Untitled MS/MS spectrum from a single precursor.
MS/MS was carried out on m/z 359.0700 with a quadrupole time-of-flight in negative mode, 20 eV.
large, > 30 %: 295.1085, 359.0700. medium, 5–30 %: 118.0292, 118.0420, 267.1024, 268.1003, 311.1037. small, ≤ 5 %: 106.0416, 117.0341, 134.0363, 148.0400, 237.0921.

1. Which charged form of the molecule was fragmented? [M-H]-
2. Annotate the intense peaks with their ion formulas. 118.0420 C8H6O-, 118.0292 C7H4NO-, 106.0416 C7H6O-
3. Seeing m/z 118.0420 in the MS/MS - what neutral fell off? C9H9N2O4S
4. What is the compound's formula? C17H16N2O5S
5. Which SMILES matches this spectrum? CC(NS(=O)(=O)Cc1noc2ccccc12)c1ccc2c(c1)OCO2
